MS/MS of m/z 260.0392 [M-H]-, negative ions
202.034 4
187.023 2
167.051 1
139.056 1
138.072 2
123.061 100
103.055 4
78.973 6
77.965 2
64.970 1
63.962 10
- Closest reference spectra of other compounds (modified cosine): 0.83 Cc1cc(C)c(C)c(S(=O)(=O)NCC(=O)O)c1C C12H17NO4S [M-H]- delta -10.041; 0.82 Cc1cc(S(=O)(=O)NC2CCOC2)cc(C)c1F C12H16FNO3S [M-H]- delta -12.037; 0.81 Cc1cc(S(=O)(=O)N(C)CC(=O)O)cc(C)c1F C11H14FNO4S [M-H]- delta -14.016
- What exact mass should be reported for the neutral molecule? 261.0471
- What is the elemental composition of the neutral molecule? C10H12FNO4S
- Product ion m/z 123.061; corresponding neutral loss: C2H3NO4S
- List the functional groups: carboxylic acid; sulfonamide; benzene ring; aryl fluoride
- Any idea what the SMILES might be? O=S(=O)(NCC(=O)O)c1c(C)cc(F)cc1C
- MS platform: Orbitrap ID-X
- Energy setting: 60% (normalized)
